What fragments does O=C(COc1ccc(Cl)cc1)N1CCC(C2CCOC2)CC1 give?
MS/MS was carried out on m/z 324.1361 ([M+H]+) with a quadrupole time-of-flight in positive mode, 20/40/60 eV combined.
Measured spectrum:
mz & Abundance & Ion \\
112.0762 & 8 & C6H10NO+ \\
126.0920 & 12 & C7H12NO+ \\
141.0110 & 6 & C7H6ClO+ \\
154.1233 & 8 & C9H16NO+ \\
156.1392 & 14 & C9H18NO+ \\
168.1391 & 6 & C10H18NO+ \\
296.1425 & 6 & C16H23ClNO2+ \\
324.1368 & 100 & C17H23ClNO3+ \\
CCS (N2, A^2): 184.0
